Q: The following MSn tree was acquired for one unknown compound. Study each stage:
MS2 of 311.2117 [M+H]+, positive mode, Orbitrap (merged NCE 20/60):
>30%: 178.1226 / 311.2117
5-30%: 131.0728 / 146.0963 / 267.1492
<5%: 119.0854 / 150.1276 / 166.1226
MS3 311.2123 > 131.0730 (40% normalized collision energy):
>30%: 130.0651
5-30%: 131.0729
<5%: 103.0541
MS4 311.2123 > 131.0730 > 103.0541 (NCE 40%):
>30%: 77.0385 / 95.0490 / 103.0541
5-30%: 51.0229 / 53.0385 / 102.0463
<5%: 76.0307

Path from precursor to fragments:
C20H27N2O+ -(C11H18NO)-> C9H9N+ -(CH2N)-> C8H7+
formula: C20H26N2O
smiles: CCN(CC)c1ccc(C=Nc2c(C)cc(C)cc2C)c(O)c1
